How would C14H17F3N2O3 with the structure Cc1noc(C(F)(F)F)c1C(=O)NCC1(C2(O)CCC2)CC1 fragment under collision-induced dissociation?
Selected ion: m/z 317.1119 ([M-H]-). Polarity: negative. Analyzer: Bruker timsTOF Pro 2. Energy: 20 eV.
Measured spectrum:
- High (above 30% of base peak): 150.017 [C5H3F3NO-]
- Mid (5-30%): 112.041 [C5H6NO2-], 166.087 [C9H12NO2-]
- Low (below 5%): 68.995 [CF3-], 317.114 [C14H16F3N2O3-]
